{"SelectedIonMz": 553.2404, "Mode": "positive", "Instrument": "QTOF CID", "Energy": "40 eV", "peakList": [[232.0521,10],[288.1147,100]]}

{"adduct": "[2M+Na]+", "formula": "C13H19N3OS", "smiles": "C1CCC(SCC=CC)C(=O)N1c1cnn(C)c1"}
